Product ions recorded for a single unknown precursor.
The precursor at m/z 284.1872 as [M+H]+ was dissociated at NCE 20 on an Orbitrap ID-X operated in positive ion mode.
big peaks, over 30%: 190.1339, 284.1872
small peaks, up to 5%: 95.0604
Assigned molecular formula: C16H21N5
Structure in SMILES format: Cc1[nH]ncc1CN(C)c1nc(C2CC2)nc2c1CCC2
